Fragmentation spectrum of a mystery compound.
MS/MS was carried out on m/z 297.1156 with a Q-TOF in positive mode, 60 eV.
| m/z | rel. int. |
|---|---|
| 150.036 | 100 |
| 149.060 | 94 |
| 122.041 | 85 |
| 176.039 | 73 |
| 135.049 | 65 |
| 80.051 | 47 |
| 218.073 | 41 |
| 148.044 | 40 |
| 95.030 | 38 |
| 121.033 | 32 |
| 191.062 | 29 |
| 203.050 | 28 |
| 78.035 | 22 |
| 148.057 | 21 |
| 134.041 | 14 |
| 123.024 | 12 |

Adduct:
[M+H]+
Precursor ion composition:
C16H14FN4O+
Which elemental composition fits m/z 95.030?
C6H4F+
Write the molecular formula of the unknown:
C16H13FN4O
Substructures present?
amide; benzene ring; pyridine; imidazole; aryl fluoride
Name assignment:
N-[4-(4-fluorophenyl)-1-methyl-1H-imidazol-5-yl]pyridine-2-carboxamide
Structure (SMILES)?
Cn1cnc(-c2ccc(F)cc2)c1NC(=O)c1ccccn1
